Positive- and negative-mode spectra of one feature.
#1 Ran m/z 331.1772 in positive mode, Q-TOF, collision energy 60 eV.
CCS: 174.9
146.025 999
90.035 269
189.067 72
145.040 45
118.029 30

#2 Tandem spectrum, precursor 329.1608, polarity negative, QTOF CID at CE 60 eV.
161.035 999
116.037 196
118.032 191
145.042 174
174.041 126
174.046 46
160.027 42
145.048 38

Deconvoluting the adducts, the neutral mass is 330.1699 from 331.1772 as [M+H]+, 330.1681 from 329.1608 as [M-H]-.
{"formula": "C17H22N4O3", "fragments": "from the [M+H]+ precursor, 189.067 C10H9N2O2+, 145.040 C8H5N2O+", "smiles": "C1CN(c2nc3ccccc3c(=O)n2CCO)CC1C(=O)N(C)C", "name": "1-[3-(2-hydroxyethyl)-4-oxo-3,4-dihydroquinazolin-2-yl]-N,N-dimethylpyrrolidine-3-carboxamide"}
